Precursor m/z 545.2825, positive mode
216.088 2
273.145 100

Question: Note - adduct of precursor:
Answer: [2M+H]+
Question: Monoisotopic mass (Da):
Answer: 272.1372
Question: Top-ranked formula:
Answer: C12H20N2O5
Question: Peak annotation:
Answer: 273.145 C12H21N2O5+
Question: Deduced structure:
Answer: CCN1CC(C(=O)N(CCOC)CC(=O)O)CC1=O
Question: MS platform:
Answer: Bruker timsTOF Pro 2
Question: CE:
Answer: 20 eV
Question: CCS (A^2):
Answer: 221.2
